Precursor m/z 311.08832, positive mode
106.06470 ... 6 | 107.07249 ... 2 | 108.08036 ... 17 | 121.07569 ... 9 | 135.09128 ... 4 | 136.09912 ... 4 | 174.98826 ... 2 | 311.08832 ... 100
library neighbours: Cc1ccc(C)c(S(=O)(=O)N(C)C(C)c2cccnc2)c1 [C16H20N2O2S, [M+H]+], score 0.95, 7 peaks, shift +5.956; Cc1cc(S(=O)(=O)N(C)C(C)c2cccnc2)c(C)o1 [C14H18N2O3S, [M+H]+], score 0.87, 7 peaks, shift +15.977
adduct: [M+H]+
candidate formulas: C14H18N2O2S2 (+0.2 ppm), C13H14N2O7 (+3.0 ppm), C9H18F4N2OS2 (+4.4 ppm); 30 CHNOPSFCl formulas within 5 ppm
formula: C14H18N2O2S2
fragments: 136.09912 C8H12N2+, 135.09128 C8H11N2+, 121.07569 C7H9N2+, 108.08036 C7H10N+, 106.06470 C7H8N+
smiles: Cc1cc(S(=O)(=O)N(C)C(C)c2cccnc2)sc1C
instrument: Orbitrap ID-X
collision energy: 20% (normalized)
